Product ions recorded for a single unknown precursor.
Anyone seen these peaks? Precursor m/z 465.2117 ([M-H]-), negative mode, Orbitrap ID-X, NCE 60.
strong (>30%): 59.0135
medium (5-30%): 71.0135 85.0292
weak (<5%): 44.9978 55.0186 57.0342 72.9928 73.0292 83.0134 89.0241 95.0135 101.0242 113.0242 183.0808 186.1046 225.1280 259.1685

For [M-H]- the neutral molecule weighs 465.2117 + 1.0073 = 466.2190.
Of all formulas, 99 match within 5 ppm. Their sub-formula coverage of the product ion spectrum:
C21H26N10O3 +0.1 ppm, 100%
C25H35FO5S +0.1 ppm, 100%
C24H34O9 -2.8 ppm, 100%
Fragment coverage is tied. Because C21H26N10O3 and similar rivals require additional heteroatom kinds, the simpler C24H34O9 is chosen (-2.8 ppm; RDBE 8).
Assign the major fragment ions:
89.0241 C3H5O3-, loss of C21H28O6
85.0292 C4H5O2-, loss of C20H28O7
72.9928 C2HO3-, loss of C22H32O6
71.0135 C3H3O2-, loss of C21H30O7
59.0135 C2H3O2-, loss of C22H30O7; acetate or sugar cross-ring ion
Assigned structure CC(C)=CCc1cc(OC2OC(CO)C(O)C(O)C2O)cc(CC=C(C)C)c1C(O)C(=O)O; molecular formula C24H34O9.
